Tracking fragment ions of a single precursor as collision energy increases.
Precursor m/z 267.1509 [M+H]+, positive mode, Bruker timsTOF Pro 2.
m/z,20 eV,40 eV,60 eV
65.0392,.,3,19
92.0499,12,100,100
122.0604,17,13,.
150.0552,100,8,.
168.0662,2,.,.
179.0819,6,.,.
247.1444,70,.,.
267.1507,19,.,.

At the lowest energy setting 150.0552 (C8H8NO2+) is the base peak; at the highest, 92.0499 (C6H6N+) is.
1. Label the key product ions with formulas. 247.1444 C14H19N2O2+; 150.0552 C8H8NO2+; 122.0604 C7H8NO+; 92.0499 C6H6N+
2. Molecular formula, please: C14H19FN2O2
3. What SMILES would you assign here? COc1cc(C)cnc1C(=O)N1CCCC(C)(F)C1
